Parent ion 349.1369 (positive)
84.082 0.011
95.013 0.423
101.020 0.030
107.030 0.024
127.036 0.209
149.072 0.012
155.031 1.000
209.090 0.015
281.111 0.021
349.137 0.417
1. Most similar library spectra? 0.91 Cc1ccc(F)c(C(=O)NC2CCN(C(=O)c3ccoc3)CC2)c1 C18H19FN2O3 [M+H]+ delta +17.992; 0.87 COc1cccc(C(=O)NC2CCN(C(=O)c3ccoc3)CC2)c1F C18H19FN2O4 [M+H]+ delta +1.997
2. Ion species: [M+H]+
3. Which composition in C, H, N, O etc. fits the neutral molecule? C18H18F2N2O3
4. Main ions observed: 155.031 C8H5F2O+; 127.036 C7H5F2+
5. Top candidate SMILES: Cc1cc(C(=O)N2CCCN(C(=O)c3ccoc3)CC2)c(F)cc1F
6. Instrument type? Bruker timsTOF Pro 2
7. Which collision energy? 20/40/60 eV combined
8. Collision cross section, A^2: 173.6
